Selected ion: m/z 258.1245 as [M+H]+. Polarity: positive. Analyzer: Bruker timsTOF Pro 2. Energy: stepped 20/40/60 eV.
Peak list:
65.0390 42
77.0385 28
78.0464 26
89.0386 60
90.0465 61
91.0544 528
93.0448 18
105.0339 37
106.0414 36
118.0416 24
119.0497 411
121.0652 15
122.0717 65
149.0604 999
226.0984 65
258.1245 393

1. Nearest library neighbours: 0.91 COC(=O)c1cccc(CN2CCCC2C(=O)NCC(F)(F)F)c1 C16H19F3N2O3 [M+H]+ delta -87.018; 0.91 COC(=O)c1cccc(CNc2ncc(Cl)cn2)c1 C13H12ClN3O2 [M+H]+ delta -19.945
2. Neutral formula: C14H15N3O2
3. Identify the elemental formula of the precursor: C14H16N3O2+
4. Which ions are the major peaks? 226.0984 C13H12N3O+; 149.0604 C9H9O2+; 122.0717 C6H8N3+; 119.0497 C8H7O+; 105.0339 C7H5O+; 91.0544 C7H7+; 90.0465 C7H6+; 89.0386 C7H5+
5. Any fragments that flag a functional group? 105.0339 = benzoyl, 91.0544 = benzyl/tropylium, 77.0385 = phenyl
6. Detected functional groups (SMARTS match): ester, methoxy, benzene ring, pyrimidine
7. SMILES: COC(=O)c1cccc(CNc2nccc(C)n2)c1
